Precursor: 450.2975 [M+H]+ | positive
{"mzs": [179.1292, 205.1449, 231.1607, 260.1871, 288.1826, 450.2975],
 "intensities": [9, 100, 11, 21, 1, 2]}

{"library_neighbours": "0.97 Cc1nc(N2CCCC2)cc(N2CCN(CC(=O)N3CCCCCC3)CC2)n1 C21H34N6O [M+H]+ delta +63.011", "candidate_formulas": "C25H35N7O (-0.2 ppm), C22H44FN3OS2 (-1.7 ppm), C22H41F2N3O2S (+3.3 ppm); 26 CHNOPSFCl formulas within 5 ppm", "formula": "C25H35N7O", "fragments": "260.1871 C14H22N5+; 231.1607 C13H19N4+; 205.1449 C11H17N4+", "smiles": "Cc1cc(N2CCCC2)nc(N2CCN(CC(=O)N3CCN(c4ccccc4)CC3)CC2)n1", "name": "2-{4-[4-methyl-6-(pyrrolidin-1-yl)pyrimidin-2-yl]piperazin-1-yl}-1-(4-phenylpiperazin-1-yl)ethan-1-one", "instrument": "Orbitrap ID-X", "collision_energy": "45% (normalized)"}
